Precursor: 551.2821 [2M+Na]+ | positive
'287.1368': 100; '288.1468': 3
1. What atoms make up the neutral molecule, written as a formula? C14H20N2O3
2. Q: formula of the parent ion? C28H40N4NaO6+
3. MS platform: Bruker timsTOF Pro 2
4. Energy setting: 20/40/60 eV combined
5. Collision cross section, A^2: 238.3
